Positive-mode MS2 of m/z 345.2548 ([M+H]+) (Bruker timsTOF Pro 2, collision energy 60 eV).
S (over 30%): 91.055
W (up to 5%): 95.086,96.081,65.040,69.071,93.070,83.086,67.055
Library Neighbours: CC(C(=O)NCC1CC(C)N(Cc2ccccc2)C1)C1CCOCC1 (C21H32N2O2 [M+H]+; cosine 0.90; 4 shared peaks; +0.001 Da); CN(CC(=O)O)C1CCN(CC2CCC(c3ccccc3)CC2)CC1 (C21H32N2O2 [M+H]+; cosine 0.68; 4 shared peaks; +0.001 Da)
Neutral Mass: 344.2464
Formula: C21H32N2O2
Fragments: 96.081 C6H10N+, 95.086 C7H11+, 91.055 C7H7+
Smiles: C1C(C(C)NC(=O)C2(CC)CCOCC2)CCN1Cc1ccccc1
